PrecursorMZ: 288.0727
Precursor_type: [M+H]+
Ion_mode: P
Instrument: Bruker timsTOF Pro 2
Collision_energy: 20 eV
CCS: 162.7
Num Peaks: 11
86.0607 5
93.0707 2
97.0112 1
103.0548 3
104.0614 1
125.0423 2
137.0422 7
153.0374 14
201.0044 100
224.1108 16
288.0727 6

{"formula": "C12H17NO3S2", "smiles": "s1c(C2(C)CC2)ccc1S(=O)(=O)N1CCOCC1"}
